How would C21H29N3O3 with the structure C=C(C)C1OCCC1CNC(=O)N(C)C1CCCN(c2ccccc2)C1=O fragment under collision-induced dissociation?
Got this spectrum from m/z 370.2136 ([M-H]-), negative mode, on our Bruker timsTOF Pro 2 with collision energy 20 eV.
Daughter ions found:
111.082 6
208.134 56
220.134 43
235.108 8
313.193 15
355.190 21
370.214 100
CCS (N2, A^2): 193.1
